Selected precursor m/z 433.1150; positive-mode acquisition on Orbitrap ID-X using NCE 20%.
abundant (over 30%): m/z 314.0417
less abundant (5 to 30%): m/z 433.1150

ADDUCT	[M+H]+
NEUTRAL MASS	432.1079
PRECURSOR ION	C23H21N4OS2+
FRAGMENTS	314.0417 C15H12N3OS2+
FORMULA	C23H20N4OS2
RDBE	16
GROUPS	amide, thioether, benzene ring, thiophene
SMILES	O=C(CSc1nnc(Cc2cccs2)n1-c1ccccc1)N1CCc2ccccc21
